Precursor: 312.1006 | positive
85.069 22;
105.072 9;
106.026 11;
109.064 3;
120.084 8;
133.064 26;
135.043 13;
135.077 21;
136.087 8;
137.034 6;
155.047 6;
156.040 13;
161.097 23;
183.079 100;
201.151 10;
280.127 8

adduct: [M+H]+
formula: C15H18ClNO4
groups: ester; amide; methoxy; benzene ring; aryl chloride
smiles: COC(=O)c1cc(Cl)cc(C)c1NC(=O)C1CCCCO1
instrument: Bruker timsTOF Pro 2
collision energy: stepped 20/40/60 eV
ccs: 251.5
